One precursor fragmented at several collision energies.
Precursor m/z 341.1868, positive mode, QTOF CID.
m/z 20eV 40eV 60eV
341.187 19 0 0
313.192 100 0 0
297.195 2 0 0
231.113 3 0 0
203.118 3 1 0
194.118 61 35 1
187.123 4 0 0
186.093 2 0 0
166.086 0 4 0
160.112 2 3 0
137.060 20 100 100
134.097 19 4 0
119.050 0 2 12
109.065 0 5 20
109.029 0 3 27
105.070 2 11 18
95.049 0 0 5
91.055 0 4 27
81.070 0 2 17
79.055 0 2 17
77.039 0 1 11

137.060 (C8H9O2+) becomes the base peak at high energy, while 313.192 (C19H25N2O2+) holds that role at low energy.
1. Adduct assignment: [M+H]+
2. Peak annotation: 313.192 C19H25N2O2+, 194.118 C11H16NO2+, 137.060 C8H9O2+, 134.097 C9H12N+, 119.050 C8H7O+, 109.065 C7H9O+, 105.070 C8H9+, 91.055 C7H7+
3. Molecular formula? C20H24N2O3
4. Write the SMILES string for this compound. CC(C)c1ccoc1C(=O)N1CCCNC(=O)C1Cc1ccccc1
